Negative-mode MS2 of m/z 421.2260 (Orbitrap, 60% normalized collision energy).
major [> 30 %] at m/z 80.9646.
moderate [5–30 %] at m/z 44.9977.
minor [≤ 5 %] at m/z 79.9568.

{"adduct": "[M-H]-", "formula": "C20H38O7S", "fragments": "80.9646 HO3S-, 44.9977 CHO2-", "class": "Fatty acid esters", "groups": "ester; sulfonic acid", "smiles": "OS(=O)(=O)C(CC(=O)OCC(CC)CCCC)C(=O)OCC(CC)CCCC", "name": "Docusate"}
